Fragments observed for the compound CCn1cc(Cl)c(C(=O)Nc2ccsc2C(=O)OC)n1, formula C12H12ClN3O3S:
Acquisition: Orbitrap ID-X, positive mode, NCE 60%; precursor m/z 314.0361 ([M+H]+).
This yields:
{x 72.9839 i 7; x 128.9850 i 100; x 146.9956 i 25; x 151.9802 i 4; x 157.0164 i 57; x 175.0270 i 76}
